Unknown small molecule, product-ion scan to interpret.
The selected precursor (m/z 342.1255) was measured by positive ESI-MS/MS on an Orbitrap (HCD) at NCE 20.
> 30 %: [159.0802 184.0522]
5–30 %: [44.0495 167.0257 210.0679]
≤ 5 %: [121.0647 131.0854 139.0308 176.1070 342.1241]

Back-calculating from [M+H]+, 342.1255 - 1.0073 yields a neutral mass of 341.1182 Da.
Formula: C20H20ClNO2, -0.1 ppm, RDBE 11 (one of 34 candidates at 5 ppm).
Fragment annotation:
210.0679 C11H13ClNO+, loss of C9H8O
184.0522 C9H11ClNO+, loss of C11H10O
167.0257 C9H8ClO+, loss of C11H13NO
159.0802 C11H11O+, loss of C9H10ClNO
139.0308 C8H8Cl+, loss of C12H13NO2
44.0495 C2H6N+, loss of C18H15ClO2
Interpreted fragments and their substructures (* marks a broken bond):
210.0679 *C(C)NC(=O)CCc1cccc(Cl)c1
184.0522 *NC(=O)CCc1cccc(Cl)c1
167.0257 *C(=O)CCc1cccc(Cl)c1
159.0802 *C(C)Cc1cc2ccccc2o1
Result: N-[1-(1-benzofuran-2-yl)propan-2-yl]-3-(3-chlorophenyl)propanamide | C20H20ClNO2 | CC(Cc1cc2ccccc2o1)NC(=O)CCc1cccc(Cl)c1
A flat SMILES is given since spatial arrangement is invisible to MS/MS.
